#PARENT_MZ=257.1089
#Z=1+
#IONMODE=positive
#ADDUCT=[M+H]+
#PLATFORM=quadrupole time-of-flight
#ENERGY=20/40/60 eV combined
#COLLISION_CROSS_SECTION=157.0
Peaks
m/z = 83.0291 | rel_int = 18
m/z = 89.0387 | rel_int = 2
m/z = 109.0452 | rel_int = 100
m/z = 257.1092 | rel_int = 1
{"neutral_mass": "256.1012", "candidate_formulas": "C15H13FN2O (+1.7 ppm), C12H14F2N2O2 (-2.8 ppm), C11H22Cl2O2 (+7.6 ppm), C10H19F2O3P (-9.2 ppm), C11H19ClF2O2 (-9.9 ppm); 20 CHNOPSFCl formulas within 10 ppm", "formula": "C15H13FN2O", "precursor_ion": "C15H14FN2O+", "fragments": "109.0452 C7H6F+", "name": "1-[(3-fluorophenyl)methyl]-4,6-dimethyl-2-oxo-1,2-dihydropyridine-3-carbonitrile", "smiles": "Cc1cc(C)n(Cc2cccc(F)c2)c(=O)c1C#N"}
